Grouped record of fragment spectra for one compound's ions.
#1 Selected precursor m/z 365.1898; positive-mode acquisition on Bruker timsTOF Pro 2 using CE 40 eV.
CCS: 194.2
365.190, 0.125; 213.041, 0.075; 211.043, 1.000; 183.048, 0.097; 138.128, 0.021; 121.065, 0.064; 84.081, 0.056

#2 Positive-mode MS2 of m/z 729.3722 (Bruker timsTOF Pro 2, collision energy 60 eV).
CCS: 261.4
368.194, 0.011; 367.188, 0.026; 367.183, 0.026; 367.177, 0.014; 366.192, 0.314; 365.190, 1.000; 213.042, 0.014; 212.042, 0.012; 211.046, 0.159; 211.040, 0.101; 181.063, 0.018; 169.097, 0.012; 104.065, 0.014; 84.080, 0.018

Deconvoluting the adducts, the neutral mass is 364.1825 from 365.1898 as [M+H]+, 364.1825 from 729.3722 as [2M+H]+.
- From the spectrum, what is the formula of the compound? C19H28N2O3S
- Fragment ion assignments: from the [2M+H]+ precursor, 365.190 C19H29N2O3S+
- SMILES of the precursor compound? Cc1cc(S(C)(=O)=O)cc(C(=O)N2CCCCC2C2CCNC2)c1C
- So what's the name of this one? 1-(5-methanesulfonyl-2,3-dimethylbenzoyl)-2-(pyrrolidin-3-yl)piperidine
